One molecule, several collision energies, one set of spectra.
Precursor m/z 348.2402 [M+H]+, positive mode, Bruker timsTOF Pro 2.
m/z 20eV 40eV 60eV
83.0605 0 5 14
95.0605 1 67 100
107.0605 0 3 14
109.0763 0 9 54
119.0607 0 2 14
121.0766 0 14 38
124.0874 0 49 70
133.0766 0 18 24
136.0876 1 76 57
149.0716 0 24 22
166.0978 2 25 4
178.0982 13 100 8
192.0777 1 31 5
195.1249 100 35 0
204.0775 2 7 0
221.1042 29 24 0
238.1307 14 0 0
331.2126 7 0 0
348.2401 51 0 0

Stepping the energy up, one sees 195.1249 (C9H15N4O+) lose its lead to 95.0605 (C5H7N2+).
fragments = 238.1307 C10H16N5O2+; 221.1042 C10H13N4O2+; 195.1249 C9H15N4O+; 192.0777 C9H10N3O2+; 178.0982 C9H12N3O+; 166.0978 C8H12N3O+; 149.0716 C8H9N2O+; 136.0876 C7H10N3+
formula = C18H29N5O2
smiles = n1(C)cc(C2CN(C(=O)NC3CCCC(C)(C)C3)CC2C(N)=O)cn1
